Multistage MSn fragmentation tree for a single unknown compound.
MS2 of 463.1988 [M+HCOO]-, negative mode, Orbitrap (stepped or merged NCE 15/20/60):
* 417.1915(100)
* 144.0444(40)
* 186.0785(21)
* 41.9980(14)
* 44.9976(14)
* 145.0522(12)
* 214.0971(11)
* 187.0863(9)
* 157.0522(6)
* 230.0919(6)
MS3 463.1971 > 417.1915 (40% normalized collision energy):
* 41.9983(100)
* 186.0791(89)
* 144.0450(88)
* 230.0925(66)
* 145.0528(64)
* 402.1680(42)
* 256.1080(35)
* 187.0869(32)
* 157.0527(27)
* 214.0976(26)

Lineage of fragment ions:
C25H27N4O5- -(CH2O2)-> C24H25N4O3-
What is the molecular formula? C24H26N4O3
Class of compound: Azoles / Pyrazoles
Candidate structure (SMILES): c1(-c2n[nH]c(C)c2CC(=O)NCCc2c[nH]c3ccc(OC)cc23)ccc(OC)cc1
